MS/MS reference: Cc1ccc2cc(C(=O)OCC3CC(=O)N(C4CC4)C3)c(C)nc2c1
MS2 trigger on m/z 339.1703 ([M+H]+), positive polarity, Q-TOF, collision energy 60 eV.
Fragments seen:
156.082 100
202.087 57
158.097 29
129.070 26
141.058 16
184.076 14
115.055 12
128.062 10
142.065 9
154.066 5
143.073 5
127.055 4
155.072 3
160.076 2
CCS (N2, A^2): 178.4
